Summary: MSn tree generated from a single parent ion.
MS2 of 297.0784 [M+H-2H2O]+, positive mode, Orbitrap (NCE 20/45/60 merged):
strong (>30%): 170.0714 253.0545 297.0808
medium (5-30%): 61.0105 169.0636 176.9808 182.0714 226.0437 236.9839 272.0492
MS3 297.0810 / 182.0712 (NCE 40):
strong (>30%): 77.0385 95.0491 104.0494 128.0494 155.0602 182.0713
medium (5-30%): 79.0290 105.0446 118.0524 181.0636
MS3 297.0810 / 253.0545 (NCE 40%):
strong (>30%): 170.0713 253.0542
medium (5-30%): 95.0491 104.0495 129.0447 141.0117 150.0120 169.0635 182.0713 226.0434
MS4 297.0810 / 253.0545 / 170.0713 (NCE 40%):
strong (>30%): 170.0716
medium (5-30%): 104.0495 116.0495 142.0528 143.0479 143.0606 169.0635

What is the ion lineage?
C17H14ClN2O+, minus C2H4O gives C15H10ClN2+
1. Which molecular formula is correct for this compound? C17H17ClN2O3
2. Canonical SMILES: Cc1ccc(Cl)cc1NC(=O)c1ccnc(OC2CCOC2)c1
